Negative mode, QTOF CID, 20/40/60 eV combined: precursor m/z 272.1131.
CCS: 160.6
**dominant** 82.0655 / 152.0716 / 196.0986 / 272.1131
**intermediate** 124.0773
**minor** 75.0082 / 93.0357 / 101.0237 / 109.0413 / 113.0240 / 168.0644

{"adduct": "[M-H]-", "neutral_mass": "273.1212", "formula": "C12H19NO6", "rdbe": "4", "smiles": "COCC1(C(=O)O)CCCN1C(=O)C1COCCO1"}
